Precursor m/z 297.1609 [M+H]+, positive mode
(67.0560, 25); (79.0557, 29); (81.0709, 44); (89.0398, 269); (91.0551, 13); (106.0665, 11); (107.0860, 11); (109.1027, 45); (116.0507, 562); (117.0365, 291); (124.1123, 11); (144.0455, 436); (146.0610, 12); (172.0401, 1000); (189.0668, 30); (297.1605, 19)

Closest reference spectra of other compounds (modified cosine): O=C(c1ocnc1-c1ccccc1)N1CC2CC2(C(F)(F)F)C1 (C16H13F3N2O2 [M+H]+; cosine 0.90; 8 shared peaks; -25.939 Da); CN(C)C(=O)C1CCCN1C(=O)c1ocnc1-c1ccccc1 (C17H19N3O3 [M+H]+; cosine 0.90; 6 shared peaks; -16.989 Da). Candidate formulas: C17H25ClO2 (-2.3 ppm), C9H22FN6O2P (+3.5 ppm), C18H20N2O2 (+3.9 ppm), C13H21ClN6 (+6.8 ppm), C23H20 (-9.7 ppm); 25 CHNOPSFCl formulas within 10 ppm. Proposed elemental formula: C18H20N2O2. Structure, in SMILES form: O=C(c1ocnc1-c1ccccc1)N1CCCC2(CCC2)C1. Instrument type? Bruker timsTOF Pro 2. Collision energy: 40 eV.
